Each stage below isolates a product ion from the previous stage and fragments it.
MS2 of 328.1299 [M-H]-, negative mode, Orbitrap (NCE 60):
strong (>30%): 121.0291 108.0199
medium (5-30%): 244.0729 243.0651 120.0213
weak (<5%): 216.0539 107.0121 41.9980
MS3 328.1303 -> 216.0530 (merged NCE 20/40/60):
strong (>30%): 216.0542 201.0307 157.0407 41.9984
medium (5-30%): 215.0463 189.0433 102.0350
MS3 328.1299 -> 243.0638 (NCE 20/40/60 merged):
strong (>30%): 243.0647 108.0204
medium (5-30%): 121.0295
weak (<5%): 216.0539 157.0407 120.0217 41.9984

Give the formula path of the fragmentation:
C17H18N3O4- -(C5H9O)-> C12H9N3O3-
FORMULA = C17H19N3O4
SMILES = COC(=O)c1ccc(C(=O)Nc2cnn(C3CCOCC3)c2)cc1
